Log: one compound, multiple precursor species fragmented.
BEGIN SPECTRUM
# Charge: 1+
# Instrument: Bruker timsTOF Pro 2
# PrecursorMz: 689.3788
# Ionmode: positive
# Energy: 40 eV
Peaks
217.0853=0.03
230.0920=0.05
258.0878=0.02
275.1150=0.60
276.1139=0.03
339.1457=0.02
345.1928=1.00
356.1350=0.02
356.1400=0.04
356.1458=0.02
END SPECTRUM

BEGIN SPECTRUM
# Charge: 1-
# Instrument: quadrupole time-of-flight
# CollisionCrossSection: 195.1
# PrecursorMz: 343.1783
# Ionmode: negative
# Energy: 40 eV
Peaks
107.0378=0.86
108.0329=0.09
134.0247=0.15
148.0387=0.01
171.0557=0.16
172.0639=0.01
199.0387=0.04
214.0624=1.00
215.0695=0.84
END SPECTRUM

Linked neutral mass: 344.1858 from 689.3788 as [2M+H]+; 344.1856 from 343.1783 as [M-H]-
Neutral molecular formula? C18H24N4O3. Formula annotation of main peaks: from the [M-H]- precursor, 214.0624 C11H8N3O2-; 171.0557 C10H7N2O-; 134.0247 C7H4NO2-; 108.0329 C5H4N2O-. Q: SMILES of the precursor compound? CC(C)C(C)NC(=O)COc1ccc(NC(=O)c2cnn(C)c2)cc1.
